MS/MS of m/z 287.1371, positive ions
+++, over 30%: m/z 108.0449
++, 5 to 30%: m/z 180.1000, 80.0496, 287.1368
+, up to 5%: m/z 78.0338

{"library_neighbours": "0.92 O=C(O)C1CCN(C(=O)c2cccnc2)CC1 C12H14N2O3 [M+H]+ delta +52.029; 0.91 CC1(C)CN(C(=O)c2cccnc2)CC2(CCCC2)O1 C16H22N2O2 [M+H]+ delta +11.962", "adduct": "[M+H]+", "candidate_formulas": "C9H23N2O6P (+1.6 ppm), C14H17F3N2O (+1.8 ppm), C8H22N4O5S (-4.4 ppm), C11H24ClFN2OS (+5.7 ppm), C14H20F2N2S (-6.0 ppm); 29 CHNOPSFCl formulas within 10 ppm", "formula": "C14H17F3N2O", "precursor_ion": "C14H18F3N2O+", "smiles": "CC1(C)CN(C(=O)c2cccnc2)CCC1C(F)(F)F", "instrument": "Bruker timsTOF Pro 2", "collision_energy": "40 eV", "ccs": "166.7"}
